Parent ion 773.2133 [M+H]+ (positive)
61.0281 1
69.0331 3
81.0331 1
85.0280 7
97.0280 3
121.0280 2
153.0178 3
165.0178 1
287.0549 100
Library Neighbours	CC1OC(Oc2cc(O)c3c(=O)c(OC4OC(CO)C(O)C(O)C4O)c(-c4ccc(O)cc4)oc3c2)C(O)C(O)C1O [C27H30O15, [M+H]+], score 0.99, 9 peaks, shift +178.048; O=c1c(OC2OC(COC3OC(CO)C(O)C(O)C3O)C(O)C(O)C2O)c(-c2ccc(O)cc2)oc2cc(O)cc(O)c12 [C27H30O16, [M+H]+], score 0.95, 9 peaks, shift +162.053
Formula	C33H40O21
Precursor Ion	C33H41O21+
Fragments	287.0549 C15H11O6+, 85.0280 C4H5O2+
Class	Phenylpropanoids and polyketides > Flavonoids
Np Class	Shikimates and Phenylpropanoids > Flavonoids
Smiles	O=c1c(OC2OC(CO)C(O)C(O)C2OC2OC(CO)C(O)C(O)C2O)c(-c2ccc(O)cc2)oc2cc(OC3OC(CO)C(O)C(O)C3O)cc(O)c12
Name	Kaempferol 3-sophoroside-7-glucoside
Reported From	Equisetum ramosissimum, Crocus sativus, Brassica napus, among others
Instrument	Orbitrap ID-X
Collision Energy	60% (normalized)
